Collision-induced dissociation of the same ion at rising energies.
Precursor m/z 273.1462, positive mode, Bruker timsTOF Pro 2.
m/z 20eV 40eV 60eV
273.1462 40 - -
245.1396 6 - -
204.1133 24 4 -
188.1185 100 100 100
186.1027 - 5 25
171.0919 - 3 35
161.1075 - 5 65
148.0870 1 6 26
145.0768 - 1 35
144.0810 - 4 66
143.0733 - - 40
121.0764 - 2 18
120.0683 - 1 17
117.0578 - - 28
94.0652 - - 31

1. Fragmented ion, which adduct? [M+H]+
2. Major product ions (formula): 204.1133 C11H14N3O+; 188.1185 C11H14N3+; 186.1027 C11H12N3+; 171.0919 C11H11N2+; 148.0870 C8H10N3+; 145.0768 C9H9N2+; 121.0764 C7H9N2+; 120.0683 C7H8N2+
3. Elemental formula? C13H16N6O
4. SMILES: OC1CN(c2cc(C3CC3)ncn2)CC1n1ccnn1
5. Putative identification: rac-(3R,4R)-1-(6-cyclopropylpyrimidin-4-yl)-4-(1H-1,2,3-triazol-1-yl)pyrrolidin-3-ol
